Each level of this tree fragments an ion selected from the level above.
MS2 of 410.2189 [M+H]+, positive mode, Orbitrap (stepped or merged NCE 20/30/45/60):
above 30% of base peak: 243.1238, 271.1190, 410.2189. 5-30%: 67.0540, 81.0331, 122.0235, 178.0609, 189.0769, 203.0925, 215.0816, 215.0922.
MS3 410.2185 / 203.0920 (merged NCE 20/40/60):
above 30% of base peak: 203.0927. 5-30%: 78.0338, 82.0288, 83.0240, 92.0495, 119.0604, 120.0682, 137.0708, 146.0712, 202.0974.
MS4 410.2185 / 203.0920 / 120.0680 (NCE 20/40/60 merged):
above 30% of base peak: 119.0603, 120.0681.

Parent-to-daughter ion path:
C22H28N5O3+, minus C12H17NO2 gives C10H11N4O+, minus C3H3N2O gives C7H8N2+
- Provide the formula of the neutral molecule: C22H27N5O3
- In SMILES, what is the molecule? Cc1noc(-c2ccc(N3CCCC(C(=O)NC(C)CCc4ccco4)C3)nc2)n1
